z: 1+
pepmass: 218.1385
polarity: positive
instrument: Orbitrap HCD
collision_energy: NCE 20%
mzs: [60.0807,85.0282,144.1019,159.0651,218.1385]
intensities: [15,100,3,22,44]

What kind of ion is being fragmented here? [M]+. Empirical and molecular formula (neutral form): C10H20NO4+. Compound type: Lipids and lipid-like molecules > Fatty Acyls > Fatty acid esters. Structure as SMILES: C(C(=O)O)C(C[N+](C)(C)C)OC(=O)CC. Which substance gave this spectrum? Propionyl-L-Carnitine.
